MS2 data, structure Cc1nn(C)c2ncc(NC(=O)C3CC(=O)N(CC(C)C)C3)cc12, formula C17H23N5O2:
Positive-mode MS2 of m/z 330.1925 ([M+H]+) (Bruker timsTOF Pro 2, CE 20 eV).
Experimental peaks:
{"mz": [86.097, 163.099, 217.110, 245.104, 274.131, 330.194], "intensity": [15, 14, 12, 61, 2, 100], "label": ["C5H12N+", "C8H11N4+", "C11H13N4O+", "C12H13N4O2+", "C13H16N5O2+", "C17H24N5O2+"]}
